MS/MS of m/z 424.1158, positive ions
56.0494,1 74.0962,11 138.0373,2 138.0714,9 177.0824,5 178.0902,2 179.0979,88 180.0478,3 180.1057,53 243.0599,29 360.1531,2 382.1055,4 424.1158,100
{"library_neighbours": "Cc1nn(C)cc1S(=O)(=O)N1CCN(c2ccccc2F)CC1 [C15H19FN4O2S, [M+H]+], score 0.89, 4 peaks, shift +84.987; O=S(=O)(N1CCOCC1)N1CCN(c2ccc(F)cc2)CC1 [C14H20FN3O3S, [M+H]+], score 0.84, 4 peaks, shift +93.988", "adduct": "[M+H]+", "candidate_formulas": "C19H22FN3O3S2 (-0.3 ppm), C16H23FNO9P (-2.2 ppm), C14H22F4NO7P (+3.6 ppm), C12H20F3N3O10 (-3.7 ppm), C20H23FNO4PS (+3.7 ppm); 105 CHNOPSFCl formulas within 5 ppm", "formula": "C19H22FN3O3S2", "groups": "amide; aniline nitrogen; sulfonamide; benzene ring; piperazine; thiophene; aryl fluoride", "smiles": "CC(=O)N1CCc2sc(S(=O)(=O)N3CCN(c4ccccc4F)CC3)cc2C1", "name": "1-(2-{[4-(2-FLUOROPHENYL)PIPERAZIN-1-YL]SULFONYL}-4H,5H,6H,7H-THIENO[3,2-C]PYRIDIN-5-YL)ETHAN-1-ONE", "instrument": "Orbitrap ID-X", "collision_energy": "NCE 20%"}
